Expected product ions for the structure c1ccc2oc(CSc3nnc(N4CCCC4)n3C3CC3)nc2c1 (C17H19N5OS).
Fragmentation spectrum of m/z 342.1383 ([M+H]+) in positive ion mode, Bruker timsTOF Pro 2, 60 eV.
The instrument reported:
[
77.0393 (42)
95.0358 (23)
104.0500 (67)
110.0719 (45)
132.0449 (100)
140.0163 (95)
167.0389 (31)
169.0546 (42)
]
CCS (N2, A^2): 181.3
